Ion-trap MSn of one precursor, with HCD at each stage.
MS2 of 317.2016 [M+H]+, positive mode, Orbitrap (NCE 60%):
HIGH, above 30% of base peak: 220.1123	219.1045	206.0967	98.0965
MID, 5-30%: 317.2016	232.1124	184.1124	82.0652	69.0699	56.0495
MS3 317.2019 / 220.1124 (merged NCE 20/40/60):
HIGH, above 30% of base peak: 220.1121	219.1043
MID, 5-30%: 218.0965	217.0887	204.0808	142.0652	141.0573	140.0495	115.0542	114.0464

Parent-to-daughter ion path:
C22H25N2+, minus C6H11N gives C16H14N+
Formula	C22H24N2
Class	Organoheterocyclic compounds > Quinolines and derivatives > Phenylquinolines
Smiles	c1ccc(-c2cc(CCC3CCNCC3)c3ccccc3n2)cc1
Name	Pipequaline
